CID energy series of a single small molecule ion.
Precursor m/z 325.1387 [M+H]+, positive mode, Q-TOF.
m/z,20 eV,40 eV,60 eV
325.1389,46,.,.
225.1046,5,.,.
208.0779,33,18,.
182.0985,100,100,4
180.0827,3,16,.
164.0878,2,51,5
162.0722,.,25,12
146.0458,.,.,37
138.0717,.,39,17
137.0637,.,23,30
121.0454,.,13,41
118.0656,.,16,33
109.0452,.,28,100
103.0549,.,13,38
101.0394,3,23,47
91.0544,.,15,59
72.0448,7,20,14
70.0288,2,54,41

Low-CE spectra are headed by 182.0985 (C10H13FNO+); high-CE spectra are headed by 109.0452 (C7H6F+).
{"fragments": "208.0779 C11H11FNO2+; 182.0985 C10H13FNO+; 180.0827 C10H11FNO+; 164.0878 C10H11FN+; 162.0722 C10H9FN+; 138.0717 C8H9FN+; 121.0454 C8H6F+; 118.0656 C8H8N+", "formula": "C16H21FN2O2S", "smiles": "O=C(NC1CCSCC1)N1CCOC(c2ccccc2F)C1"}
